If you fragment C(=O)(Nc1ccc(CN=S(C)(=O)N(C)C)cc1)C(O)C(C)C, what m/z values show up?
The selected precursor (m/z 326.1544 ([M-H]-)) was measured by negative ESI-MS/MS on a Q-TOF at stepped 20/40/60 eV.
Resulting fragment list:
78.001, 11 CH4NOS-
121.045, 35 C3H9N2OS-
132.045, 18 C8H6NO-
249.155, 2
267.080, 44 C12H15N2O3S-
268.078, 3 C11H14N3O3S-
326.154, 100 C15H24N3O3S-
Collision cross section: 205.0
